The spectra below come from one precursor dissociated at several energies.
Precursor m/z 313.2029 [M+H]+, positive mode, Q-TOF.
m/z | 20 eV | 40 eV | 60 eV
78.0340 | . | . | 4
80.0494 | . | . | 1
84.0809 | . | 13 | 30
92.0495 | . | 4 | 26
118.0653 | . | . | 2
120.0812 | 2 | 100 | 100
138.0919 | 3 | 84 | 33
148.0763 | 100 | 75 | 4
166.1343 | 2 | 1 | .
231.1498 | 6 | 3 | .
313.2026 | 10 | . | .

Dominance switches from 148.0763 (C9H10NO+) to 120.0812 (C8H10N+) across the collision energy range.
Product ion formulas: 148.0763 C9H10NO+; 138.0919 C8H12NO+; 120.0812 C8H10N+; 92.0495 C6H6N+; 84.0809 C5H10N+
Based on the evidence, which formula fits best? C18H24N4O
Compound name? 1-{2-[(4-methyl-1H-pyrazol-1-yl)methyl]pyrrolidin-1-yl}-4-(pyridin-2-yl)butan-1-one
Compound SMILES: c1cccnc1CCCC(=O)N1CCCC1Cn1cc(C)cn1
